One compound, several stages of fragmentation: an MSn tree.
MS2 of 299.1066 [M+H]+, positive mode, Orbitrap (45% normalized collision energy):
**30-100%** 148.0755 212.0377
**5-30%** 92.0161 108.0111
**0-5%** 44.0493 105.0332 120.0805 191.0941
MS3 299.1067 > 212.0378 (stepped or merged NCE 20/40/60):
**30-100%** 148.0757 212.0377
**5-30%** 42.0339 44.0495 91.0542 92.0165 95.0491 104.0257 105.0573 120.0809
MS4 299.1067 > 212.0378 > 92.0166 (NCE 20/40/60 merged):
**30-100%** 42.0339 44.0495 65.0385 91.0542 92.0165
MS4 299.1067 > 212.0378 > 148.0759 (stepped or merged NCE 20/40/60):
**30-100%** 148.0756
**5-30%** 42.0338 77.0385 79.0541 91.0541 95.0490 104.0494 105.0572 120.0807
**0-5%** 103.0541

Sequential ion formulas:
C13H19N2O4S+ -(C4H9NO)-> C9H10NO3S+ -(C7H4O2)-> C2H6NOS+
C13H19N2O4S+ -(C4H9NO)-> C9H10NO3S+ -(O2S)-> C9H10NO+
{"formula": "C13H18N2O4S", "smiles": "CN(C)S(=O)(=O)c1ccc(C(=O)N2CC(CO)C2)cc1"}
